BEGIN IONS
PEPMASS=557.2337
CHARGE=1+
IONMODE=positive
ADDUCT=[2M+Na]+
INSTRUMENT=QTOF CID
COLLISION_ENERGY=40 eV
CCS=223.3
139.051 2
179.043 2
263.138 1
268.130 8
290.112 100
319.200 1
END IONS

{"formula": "C12H17N3O4", "fragments": "290.112 C12H17N3NaO4+", "smiles": "COc1cc(C(=O)N2CCCC(C(=O)O)C2)nn1C", "name": "(3S)-1-(5-methoxy-1-methyl-1H-pyrazole-3-carbonyl)piperidine-3-carboxylic acid"}
